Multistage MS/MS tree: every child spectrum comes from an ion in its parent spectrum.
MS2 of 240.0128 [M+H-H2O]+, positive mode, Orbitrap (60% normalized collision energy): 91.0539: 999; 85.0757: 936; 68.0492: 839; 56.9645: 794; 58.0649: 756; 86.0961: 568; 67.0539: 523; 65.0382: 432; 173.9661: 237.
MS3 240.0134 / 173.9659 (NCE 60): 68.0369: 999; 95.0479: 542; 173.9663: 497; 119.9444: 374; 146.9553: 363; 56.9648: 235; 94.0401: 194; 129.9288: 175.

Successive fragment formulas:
C9H11BrN3+, minus C5H6 gives C4H5BrN3+
1. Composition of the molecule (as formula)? C9H12BrN3O
2. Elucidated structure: OC1(CNc2ncncc2Br)CCC1
3. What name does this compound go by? 1-{[(5-bromopyrimidin-4-yl)amino]methyl}cyclobutan-1-ol
